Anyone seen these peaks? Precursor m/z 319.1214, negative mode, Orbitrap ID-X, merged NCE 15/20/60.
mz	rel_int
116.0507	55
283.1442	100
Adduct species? [M+Cl]-. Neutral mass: 284.1525. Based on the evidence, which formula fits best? C17H20N2O2. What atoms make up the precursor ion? C17H20ClN2O2-. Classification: Indolecarboxylic acids and derivatives. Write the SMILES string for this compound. C12CCC(CC(OC(=O)c3c[nH]c4ccccc34)C1)N2C. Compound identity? tropisetron.
